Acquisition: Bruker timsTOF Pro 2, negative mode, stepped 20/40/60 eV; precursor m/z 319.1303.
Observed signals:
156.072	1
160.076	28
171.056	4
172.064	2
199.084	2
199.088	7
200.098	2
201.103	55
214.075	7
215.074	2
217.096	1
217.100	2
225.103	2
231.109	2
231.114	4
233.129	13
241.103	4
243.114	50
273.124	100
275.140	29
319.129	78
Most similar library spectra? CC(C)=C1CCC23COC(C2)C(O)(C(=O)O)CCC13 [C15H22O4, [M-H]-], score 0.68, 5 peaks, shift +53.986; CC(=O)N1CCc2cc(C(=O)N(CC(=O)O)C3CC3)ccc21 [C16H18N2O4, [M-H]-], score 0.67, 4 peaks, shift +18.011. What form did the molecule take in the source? [M-H]-. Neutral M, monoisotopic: 320.1372. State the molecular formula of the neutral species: C16H20N2O5. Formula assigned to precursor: C16H19N2O5-. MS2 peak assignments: 275.140 C15H19N2O3-; 273.124 C15H17N2O3-; 243.114 C14H15N2O2-; 233.129 C13H17N2O2-; 201.103 C12H13N2O-; 199.088 C12H11N2O-; 171.056 C10H7N2O-; 160.076 C10H10NO-. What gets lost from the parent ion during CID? CO2 (carbon dioxide) to 275.140, CH2O2 (formic acid (or H2O + CO)) to 273.124. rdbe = 8. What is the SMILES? COCCN(CC(=O)O)C(=O)c1ccc2c(c1)CCN2C(C)=O.
